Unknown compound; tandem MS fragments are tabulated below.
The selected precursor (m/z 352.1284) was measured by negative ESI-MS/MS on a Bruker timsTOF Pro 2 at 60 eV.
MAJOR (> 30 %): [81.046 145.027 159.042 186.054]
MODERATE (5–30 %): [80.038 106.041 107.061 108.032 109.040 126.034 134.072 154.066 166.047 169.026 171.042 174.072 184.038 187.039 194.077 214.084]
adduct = [M-H]-
formula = C17H18F3N3O2
smiles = [nH]1ncc(C(=O)N2CC(c3cccc(C(F)(F)F)c3)OCC2C)c1C
